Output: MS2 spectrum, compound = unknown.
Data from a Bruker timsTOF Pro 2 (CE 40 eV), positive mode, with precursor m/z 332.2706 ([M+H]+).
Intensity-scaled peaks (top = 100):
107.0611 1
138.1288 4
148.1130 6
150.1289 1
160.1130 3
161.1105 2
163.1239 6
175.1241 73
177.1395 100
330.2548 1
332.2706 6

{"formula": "C20H33N3O", "smiles": "CC(C)C1(O)CCC(NCc2ccc(N3CCCCC3)nc2)CC1"}
